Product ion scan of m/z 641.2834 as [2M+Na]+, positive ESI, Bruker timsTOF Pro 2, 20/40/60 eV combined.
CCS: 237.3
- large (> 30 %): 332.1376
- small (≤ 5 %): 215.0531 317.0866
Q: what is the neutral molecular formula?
C18H19N3O2
How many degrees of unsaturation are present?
11
